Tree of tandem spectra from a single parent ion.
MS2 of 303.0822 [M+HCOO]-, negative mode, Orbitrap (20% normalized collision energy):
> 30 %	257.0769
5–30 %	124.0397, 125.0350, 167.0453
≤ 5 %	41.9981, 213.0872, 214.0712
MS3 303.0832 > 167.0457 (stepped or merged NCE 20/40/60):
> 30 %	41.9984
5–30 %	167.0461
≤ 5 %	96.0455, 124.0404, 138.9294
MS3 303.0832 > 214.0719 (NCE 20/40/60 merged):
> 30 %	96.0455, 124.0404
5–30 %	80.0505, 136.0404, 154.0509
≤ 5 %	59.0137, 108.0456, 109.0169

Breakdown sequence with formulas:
C11H15N2O8- -(C4H8O5)-> C7H7N2O3-
C11H15N2O8- -(C2H3NO3)-> C9H12NO5-
1. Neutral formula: C10H14N2O6
2. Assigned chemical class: Nucleosides, nucleotides, and analogues / Pyrimidine nucleosides
3. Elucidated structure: Cc1cn(C2OC(CO)C(O)C2O)c(=O)[nH]c1=O
4. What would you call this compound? 5-Methyluridine
5. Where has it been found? Ctenodiscus crispatus
